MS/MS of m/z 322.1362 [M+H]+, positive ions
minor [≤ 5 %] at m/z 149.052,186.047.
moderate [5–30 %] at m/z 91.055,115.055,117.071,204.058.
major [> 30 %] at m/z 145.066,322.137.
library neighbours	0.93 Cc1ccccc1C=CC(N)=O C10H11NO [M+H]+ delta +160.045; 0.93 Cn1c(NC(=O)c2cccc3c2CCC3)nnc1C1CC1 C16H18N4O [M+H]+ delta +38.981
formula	C19H16FN3O
fragments	204.058 C10H7FN3O+; 186.047 C10H5FN3+; 145.066 C10H9O+
name	N-[3-(2-fluorophenyl)-1H-pyrazol-4-yl]-2,3-dihydro-1H-indene-5-carboxamide
smiles	O=C(Nc1c[nH]nc1-c1ccccc1F)c1ccc2c(c1)CCC2
instrument	Bruker timsTOF Pro 2
collision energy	stepped 20/40/60 eV
ccs	181.9
